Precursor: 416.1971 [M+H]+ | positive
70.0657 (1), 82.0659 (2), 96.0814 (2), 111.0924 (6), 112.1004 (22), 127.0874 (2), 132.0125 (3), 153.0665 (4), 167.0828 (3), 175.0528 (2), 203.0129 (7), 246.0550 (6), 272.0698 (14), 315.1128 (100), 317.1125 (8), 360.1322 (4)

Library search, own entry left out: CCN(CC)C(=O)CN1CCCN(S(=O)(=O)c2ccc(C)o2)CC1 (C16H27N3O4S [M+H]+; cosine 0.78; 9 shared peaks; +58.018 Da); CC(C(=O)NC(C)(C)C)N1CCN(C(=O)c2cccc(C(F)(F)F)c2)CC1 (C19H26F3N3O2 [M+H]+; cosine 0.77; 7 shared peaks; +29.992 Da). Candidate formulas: C17H29N5O5S (+2.1 ppm), C12H30ClN9O3S (+4.2 ppm), C18H22FN9O2 (+4.3 ppm), C16H32Cl2FN5O2 (-4.5 ppm); 107 CHNOPSFCl formulas within 10 ppm. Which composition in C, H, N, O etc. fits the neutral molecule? C17H29N5O5S. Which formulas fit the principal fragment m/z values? 360.1322 C13H22N5O5S+, 315.1128 C12H19N4O4S+, 272.0698 C10H14N3O4S+, 112.1004 C6H12N2+, 111.0924 C6H11N2+. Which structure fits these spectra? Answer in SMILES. Cn1cc(S(=O)(=O)N2CCCN(CC(=O)NC(C)(C)C)CC2)c(=O)n(C)c1=O. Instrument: Bruker timsTOF Pro 2. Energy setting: 40 eV. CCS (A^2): 196.9.
